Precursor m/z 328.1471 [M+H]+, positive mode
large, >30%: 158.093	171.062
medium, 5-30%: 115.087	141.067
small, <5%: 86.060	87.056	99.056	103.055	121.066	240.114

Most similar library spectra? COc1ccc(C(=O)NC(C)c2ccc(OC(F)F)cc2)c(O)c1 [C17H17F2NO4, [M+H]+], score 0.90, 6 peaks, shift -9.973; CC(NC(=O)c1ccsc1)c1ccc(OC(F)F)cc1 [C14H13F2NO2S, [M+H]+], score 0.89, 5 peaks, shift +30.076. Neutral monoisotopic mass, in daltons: 327.1394. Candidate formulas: C15H19F2N3O3 (+1.1 ppm), C11H26N3O4PS (+5.1 ppm), C15H19F6N (-7.2 ppm); 42 CHNOPSFCl formulas within 10 ppm. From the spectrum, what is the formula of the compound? C15H19F2N3O3. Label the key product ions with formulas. 171.062 C9H9F2O+, 158.093 C6H12N3O2+, 115.087 C5H11N2O+. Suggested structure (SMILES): CC(NC(=O)N1CCNC(=O)CC1)c1ccc(OC(F)F)cc1. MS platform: Bruker timsTOF Pro 2. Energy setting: 20 eV. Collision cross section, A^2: 171.6.
